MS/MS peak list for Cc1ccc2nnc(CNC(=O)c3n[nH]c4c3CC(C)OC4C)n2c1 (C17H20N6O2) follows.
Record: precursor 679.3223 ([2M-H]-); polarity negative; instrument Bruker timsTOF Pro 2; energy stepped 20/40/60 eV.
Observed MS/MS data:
strong (>30%): 339.158 [C17H19N6O2-]
medium (5-30%): 187.063 [C9H7N4O-]
weak (<5%): 107.061 [C6H7N2-] 132.056 [C7H6N3-]
